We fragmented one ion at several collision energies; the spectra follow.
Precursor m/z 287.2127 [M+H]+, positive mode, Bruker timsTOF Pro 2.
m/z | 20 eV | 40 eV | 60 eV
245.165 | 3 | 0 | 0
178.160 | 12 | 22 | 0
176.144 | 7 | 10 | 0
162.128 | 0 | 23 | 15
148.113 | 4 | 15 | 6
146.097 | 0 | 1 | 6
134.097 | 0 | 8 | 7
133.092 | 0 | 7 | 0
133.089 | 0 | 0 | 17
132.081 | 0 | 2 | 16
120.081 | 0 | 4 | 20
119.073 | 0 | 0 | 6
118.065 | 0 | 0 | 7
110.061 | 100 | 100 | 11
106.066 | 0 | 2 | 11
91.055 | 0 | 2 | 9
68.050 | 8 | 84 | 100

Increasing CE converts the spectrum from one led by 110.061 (C6H8NO+) to one led by 68.050 (C4H6N+).
Fragments	178.160 C12H20N+, 176.144 C12H18N+, 162.128 C11H16N+, 148.113 C10H14N+, 133.089 C9H11N+, 132.081 C9H10N+, 110.061 C6H8NO+, 68.050 C4H6N+
Formula	C18H26N2O
Smiles	Cc1noc(C)c1CNc1ccc(C(C)C)cc1C(C)C
